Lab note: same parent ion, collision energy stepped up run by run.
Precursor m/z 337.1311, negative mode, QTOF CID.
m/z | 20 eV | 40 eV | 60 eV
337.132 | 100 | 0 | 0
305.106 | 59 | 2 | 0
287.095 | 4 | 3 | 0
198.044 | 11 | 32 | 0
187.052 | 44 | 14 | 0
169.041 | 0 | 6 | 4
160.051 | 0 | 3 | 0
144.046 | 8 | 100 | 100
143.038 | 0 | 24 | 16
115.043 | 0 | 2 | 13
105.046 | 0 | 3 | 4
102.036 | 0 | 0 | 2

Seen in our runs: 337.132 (C18H17N4O3-) tops the low-energy scan, 144.046 (C9H6NO-) tops the high-energy scan.
ADDUCT	[M-H]-
FRAGMENTS	305.106 C17H13N4O2-, 198.044 C11H6N2O2-, 187.052 C10H7N2O2-, 144.046 C9H6NO-, 115.043 C8H5N-
FORMULA	C18H18N4O3
SMILES	COC1CC(c2ncc[nH]2)N(C(=O)c2cc(=O)c3ccccc3[nH]2)C1
